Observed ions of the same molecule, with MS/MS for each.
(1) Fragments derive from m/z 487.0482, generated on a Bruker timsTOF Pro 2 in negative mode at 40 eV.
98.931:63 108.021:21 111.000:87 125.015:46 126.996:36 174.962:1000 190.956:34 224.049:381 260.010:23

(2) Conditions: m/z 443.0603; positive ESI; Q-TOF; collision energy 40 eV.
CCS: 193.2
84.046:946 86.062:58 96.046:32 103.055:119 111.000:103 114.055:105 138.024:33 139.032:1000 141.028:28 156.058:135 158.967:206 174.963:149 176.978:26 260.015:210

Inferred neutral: 442.0500 from 487.0482 as [M+HCOO]-; 442.0530 from 443.0603 as [M+H]+
Which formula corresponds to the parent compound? C19H20Cl2N2O4S
Write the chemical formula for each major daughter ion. from the [M+H]+ precursor, 260.015 C10H11ClNO3S+; 174.963 C6H4ClO2S+; 158.967 C6H4ClOS+; 139.032 C8H8Cl+; 84.046 C4H6NO+
Identify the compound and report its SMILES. O=C(NCCc1ccc(Cl)cc1)C1CN(S(=O)(=O)c2ccccc2Cl)CCO1
